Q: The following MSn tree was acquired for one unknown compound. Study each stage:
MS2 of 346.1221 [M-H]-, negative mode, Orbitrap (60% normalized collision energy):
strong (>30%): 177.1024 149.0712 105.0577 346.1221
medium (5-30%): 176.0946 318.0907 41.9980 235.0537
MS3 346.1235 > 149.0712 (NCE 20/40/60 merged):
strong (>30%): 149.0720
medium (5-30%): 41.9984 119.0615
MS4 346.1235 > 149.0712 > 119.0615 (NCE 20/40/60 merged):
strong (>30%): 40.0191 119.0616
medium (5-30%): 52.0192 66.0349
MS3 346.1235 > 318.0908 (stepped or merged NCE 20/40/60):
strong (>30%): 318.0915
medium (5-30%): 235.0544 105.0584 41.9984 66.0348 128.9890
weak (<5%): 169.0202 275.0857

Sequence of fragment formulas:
C17H20N3O3S- -(C9H11NO2S)-> C8H9N2O- -(CH2O)-> C7H7N2-
C17H20N3O3S- -(C2H4)-> C15H16N3O3S-
Q: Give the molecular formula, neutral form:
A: C17H21N3O3S
Q: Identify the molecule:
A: 2-ETHYL-N-(3-METHYLPHENYL)-1-OXO-1H,2H,3H,4H,5H-PYRROLO[1,2-A][1,4]DIAZEPINE-8-SULFONAMIDE
Q: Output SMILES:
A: CCN1CCCn2cc(S(=O)(=O)Nc3cccc(C)c3)cc2C1=O
